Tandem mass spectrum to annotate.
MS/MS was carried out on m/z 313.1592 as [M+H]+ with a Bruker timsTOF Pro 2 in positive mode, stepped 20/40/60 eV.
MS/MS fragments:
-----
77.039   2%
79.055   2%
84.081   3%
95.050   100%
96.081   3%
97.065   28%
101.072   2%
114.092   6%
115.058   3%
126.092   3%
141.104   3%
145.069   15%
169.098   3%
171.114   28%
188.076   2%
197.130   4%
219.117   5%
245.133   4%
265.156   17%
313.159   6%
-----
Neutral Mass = 312.1508
Formula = C15H24N2O3S
Smiles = CSC1(CNC(=O)N(C)C(C)c2ccco2)CCOCC1
Name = 3-[1-(furan-2-yl)ethyl]-3-methyl-1-{[4-(methylsulfanyl)oxan-4-yl]methyl}urea
